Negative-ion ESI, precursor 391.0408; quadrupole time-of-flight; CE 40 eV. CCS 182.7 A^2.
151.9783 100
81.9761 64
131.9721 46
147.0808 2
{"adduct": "[M-H]-", "formula": "C15H15F3N2O3S2", "fragments": "151.9783 C4HF3NS-, 131.9721 C4F2NS-, 81.9761 C3NS-", "groups": "sulfonamide, benzene ring, thiazole, trifluoromethyl", "smiles": "CC1(C)Cc2cccc(S(=O)(=O)NCc3nc(C(F)(F)F)cs3)c2O1"}
